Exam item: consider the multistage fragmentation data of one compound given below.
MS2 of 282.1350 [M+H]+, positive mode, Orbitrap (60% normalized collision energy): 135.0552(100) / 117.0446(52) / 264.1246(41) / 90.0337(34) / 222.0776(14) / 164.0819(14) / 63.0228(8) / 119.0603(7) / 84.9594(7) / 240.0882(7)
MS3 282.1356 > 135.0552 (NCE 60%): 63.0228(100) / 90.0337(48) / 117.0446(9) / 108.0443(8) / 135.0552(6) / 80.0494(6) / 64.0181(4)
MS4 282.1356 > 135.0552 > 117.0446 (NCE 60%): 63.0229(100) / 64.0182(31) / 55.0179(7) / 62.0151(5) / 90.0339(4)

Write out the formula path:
C15H16N5O+ -(C8H9N3)-> C7H7N2O+ -(H2O)-> C7H5N2+
What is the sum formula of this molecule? C15H15N5O. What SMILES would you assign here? Cc1nc(C(=O)Nc2cc3n(n2)CCCC3)ccc1C#N.
